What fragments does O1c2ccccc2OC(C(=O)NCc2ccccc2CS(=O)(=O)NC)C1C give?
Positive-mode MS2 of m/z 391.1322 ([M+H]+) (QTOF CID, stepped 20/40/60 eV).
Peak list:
<peaks>
149.0603(100) (C9H9O2+)
296.1290(94) (C18H18NO3+)
120.0813(42) (C8H10N+)
109.0290(29) (C6H5O2+)
105.0705(19) (C8H9+)
188.1074(14) (C12H14NO+)
118.0658(13) (C8H8N+)
134.0970(11) (C9H12N+)
107.0499(8) (C7H7O+)
146.0606(7) (C9H8NO+)
121.0654(7) (C8H9O+)
81.0343(7) (C5H5O+)
93.0706(6) (C7H9+)
268.1342(6) (C17H18NO2+)
121.0290(5) (C7H5O2+)
327.1712(5)
</peaks>
Ion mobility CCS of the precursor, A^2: 187.1
